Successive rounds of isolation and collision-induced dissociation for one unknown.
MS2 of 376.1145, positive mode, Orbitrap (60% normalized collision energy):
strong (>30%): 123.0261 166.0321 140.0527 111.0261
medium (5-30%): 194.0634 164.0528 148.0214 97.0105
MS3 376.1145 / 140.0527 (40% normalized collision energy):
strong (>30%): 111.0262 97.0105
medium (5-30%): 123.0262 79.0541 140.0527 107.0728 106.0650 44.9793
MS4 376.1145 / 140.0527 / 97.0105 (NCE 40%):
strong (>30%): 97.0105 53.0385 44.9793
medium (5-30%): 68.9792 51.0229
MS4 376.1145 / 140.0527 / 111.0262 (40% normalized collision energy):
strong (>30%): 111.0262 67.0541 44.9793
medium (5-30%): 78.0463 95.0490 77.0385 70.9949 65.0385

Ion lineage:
C18H22N3O2S2+, minus C11H12N2O2S gives C7H10NS+, minus C2H5N gives C5H5S+
C18H22N3O2S2+, minus C11H12N2O2S gives C7H10NS+, minus CH3N gives C6H7S+
ADDUCT: [M+H]+
FORMULA: C18H21N3O2S2
SMILES: O=C(CCNC(=O)N1CCc2sccc2C1)N1CCc2sccc2C1
